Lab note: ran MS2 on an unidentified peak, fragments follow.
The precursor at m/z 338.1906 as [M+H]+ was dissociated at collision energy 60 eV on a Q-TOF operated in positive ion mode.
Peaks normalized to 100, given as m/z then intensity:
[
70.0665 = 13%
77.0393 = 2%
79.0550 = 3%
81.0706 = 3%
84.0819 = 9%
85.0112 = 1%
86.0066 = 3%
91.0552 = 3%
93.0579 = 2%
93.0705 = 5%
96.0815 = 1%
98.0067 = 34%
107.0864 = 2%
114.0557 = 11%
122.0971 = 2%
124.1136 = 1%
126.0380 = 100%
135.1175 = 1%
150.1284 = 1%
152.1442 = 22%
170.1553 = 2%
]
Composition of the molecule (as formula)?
C17H27N3O2S
Which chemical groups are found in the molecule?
alcohol; urea; pyrrolidine; thiazole
What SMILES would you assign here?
CCC(NC(=O)N1CCCC1C1CCCCC1O)c1nccs1
